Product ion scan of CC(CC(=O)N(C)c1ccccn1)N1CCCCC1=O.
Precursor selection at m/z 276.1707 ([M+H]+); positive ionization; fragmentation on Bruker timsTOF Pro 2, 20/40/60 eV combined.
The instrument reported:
# DOMINANT (>30%)
168.1026, 126.0914, 100.0760
# INTERMEDIATE (5-30%)
109.0763, 177.1031, 98.0975, 82.0651, 69.0341
CCS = 229.2
